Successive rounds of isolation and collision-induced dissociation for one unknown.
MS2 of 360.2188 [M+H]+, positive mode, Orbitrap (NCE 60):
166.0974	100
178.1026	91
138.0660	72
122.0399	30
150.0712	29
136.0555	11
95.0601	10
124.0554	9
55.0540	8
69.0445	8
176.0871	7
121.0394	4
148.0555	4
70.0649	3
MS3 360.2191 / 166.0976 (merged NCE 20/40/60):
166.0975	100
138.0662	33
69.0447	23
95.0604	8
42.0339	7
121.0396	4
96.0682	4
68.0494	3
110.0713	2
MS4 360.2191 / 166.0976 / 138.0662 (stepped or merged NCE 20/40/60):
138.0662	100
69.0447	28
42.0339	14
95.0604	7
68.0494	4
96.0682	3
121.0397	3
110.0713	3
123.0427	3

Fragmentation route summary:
C19H27FN5O+, minus C11H15FN2 gives C8H12N3O+, minus C2H4 gives C6H8N3O+
{"formula": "C19H26FN5O", "smiles": "CCn1nc(C)c(NC(=O)NC2CCCN(c3ccccc3F)C2)c1C"}
